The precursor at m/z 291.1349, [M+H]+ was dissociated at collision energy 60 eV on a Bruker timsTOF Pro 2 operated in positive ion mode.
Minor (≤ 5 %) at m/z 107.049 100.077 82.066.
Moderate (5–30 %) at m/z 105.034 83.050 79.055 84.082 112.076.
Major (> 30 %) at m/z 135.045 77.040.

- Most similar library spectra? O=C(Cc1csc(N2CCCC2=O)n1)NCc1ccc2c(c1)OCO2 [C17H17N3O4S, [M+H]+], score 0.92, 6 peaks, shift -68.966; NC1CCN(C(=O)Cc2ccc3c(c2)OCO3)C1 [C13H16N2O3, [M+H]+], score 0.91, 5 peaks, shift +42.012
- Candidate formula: C15H18N2O4
- Fragmentation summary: 135.045 C8H7O2+, 112.076 C6H10NO+, 105.034 C7H5O+, 84.082 C5H10N+, 83.050 C5H7O+, 79.055 C6H7+, 77.040 C6H5+
- Fingerprint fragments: 135.045 = methylenedioxybenzyl or methoxybenzoyl; 77.040 = phenyl
- Structure, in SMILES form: CC1CN(C(=O)Cc2ccc3c(c2)OCO3)CC1C(N)=O
- Name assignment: (3S,4S)-1-[2-(1,3-dioxaindan-5-yl)acetyl]-4-methylpyrrolidine-3-carboxamide
